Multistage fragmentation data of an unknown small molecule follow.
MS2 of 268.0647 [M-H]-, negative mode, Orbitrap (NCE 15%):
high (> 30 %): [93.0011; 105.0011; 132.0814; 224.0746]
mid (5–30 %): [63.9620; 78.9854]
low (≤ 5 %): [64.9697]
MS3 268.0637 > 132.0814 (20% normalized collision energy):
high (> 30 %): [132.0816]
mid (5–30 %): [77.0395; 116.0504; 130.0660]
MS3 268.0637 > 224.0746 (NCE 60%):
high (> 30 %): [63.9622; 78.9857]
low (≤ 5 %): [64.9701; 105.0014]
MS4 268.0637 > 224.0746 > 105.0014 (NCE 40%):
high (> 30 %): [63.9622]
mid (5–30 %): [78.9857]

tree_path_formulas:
C12H14NO4S- -(C3H4O4S)-> C9H10N-
C12H14NO4S- -(CO2)-> C11H14NO2S- -(C8H9N)-> C3H5O2S-
What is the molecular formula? C12H15NO4S
Proposed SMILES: O=C(O)C(c1ccccc1)N1CCS(=O)(=O)CC1
